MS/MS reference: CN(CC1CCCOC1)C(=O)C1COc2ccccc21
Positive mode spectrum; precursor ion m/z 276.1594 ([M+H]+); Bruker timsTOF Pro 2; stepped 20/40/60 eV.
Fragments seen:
276.1603	999
91.0545	794
119.0496	558
130.1231	170
81.0700	22
65.0386	22
Collision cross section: 162.5
